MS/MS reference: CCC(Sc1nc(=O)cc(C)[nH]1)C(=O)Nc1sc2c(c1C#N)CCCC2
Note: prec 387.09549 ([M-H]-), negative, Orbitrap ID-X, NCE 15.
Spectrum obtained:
       m/z       Int. assignment
 177.04826         28
 209.03795        100
 285.08061          8
 387.09465         10 C18H19N4O2S2-
